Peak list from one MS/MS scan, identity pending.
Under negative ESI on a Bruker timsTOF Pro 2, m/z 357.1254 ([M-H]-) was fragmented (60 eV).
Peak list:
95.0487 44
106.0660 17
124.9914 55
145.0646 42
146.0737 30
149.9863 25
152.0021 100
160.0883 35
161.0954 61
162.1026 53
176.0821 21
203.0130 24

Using [M-H]-, the arithmetic 357.1254 + 1.0073 gives 358.1327 Da for M.
94 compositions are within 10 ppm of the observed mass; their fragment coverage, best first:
C13H20FN6O3P +2.3 ppm, 100%
C13H23N6O2PS -3.9 ppm, 100%
C17H19ClN6O +5.0 ppm, 100%
C16H24Cl2N4O -0.1 ppm, 95%
Rather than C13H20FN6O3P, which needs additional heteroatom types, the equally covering C17H19ClN6O is selected (+5.0 ppm, RDBE 11).
Fragment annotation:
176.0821 C9H10N3O-, loss of C8H8ClN3
162.1026 C9H12N3-, loss of C8H6ClN3O
160.0883 C9H10N3-, loss of C8H8ClN3O
152.0021 C6H3ClN3-, loss of C11H15N3O
149.9863 C6HClN3-, loss of C11H17N3O
124.9914 C5H2ClN2-, loss of C12H16N4O
106.0660 C7H8N-, loss of C10H10ClN5O
The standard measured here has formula C17H19ClN6O and structure COCc1n[nH]c(C2CN(c3ccc(Cl)c(C#N)n3)CC2C2CC2)n1.
